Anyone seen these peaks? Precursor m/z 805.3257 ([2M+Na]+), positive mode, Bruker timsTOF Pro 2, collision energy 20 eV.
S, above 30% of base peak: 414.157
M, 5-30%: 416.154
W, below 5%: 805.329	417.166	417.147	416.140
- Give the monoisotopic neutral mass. 391.1678
- Chemical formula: C18H25N5O3S
